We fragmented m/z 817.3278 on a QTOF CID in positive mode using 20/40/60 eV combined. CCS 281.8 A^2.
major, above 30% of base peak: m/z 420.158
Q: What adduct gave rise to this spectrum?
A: [2M+Na]+
Q: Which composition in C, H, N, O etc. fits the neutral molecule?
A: C19H23N7OS
Q: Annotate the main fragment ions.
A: 420.158 C19H23N7NaOS+
